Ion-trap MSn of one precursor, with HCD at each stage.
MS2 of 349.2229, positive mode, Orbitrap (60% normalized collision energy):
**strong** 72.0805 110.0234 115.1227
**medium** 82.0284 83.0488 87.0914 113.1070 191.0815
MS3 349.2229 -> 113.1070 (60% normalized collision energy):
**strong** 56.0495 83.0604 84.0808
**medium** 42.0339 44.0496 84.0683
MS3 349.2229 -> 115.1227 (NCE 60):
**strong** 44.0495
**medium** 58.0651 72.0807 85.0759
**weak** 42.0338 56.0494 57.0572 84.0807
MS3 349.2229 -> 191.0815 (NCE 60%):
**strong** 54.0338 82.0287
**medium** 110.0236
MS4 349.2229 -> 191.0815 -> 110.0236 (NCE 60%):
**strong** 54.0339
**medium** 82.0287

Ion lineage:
C18H29N4O3+ -(C12H16N2O3)-> C6H13N2+
C18H29N4O3+ -(C12H14N2O3)-> C6H15N2+
C18H29N4O3+ -(C8H18N2O)-> C10H11N2O2+ -(C5H7N)-> C5H4NO2+
{"adduct": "[M+H]+", "formula": "C18H28N4O3", "smiles": "CCN1CCN(C(=O)CC2CCN(C(=O)c3ocnc3C)CC2)CC1"}
